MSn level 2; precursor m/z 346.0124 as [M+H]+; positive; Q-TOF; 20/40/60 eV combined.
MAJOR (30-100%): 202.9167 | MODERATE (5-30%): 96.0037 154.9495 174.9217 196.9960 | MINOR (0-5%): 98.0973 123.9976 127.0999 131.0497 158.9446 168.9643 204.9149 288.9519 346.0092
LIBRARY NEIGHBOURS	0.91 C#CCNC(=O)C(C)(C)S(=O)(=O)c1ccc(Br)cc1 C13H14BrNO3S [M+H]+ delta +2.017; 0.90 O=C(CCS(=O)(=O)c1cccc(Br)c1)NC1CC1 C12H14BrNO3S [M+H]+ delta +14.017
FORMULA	C13H16BrNO3S
FRAGMENTS	202.9167 C6H4BrOS+; 174.9217 C5H4BrS+; 154.9495 C6H4Br+; 96.0037 C5H4S+
SMILES	CC(C)(C(=O)NC1CC1)S(=O)(=O)c1ccc(Br)cc1
NAME	2-(4-bromobenzenesulfonyl)-N-cyclopropyl-2-methylpropanamide
